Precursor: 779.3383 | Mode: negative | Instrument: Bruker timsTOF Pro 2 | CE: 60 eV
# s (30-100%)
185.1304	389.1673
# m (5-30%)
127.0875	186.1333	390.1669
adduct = [2M-H]-
formula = C19H26N4O3S
groups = amide; alcohol; urea; benzene ring; piperidine; thiazole
name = N1-(6-ethyl-1,3-benzothiazol-2-yl)-N4-(3-hydroxypropyl)piperidine-1,4-dicarboxamide
smiles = CCc1ccc2nc(NC(=O)N3CCC(C(=O)NCCCO)CC3)sc2c1
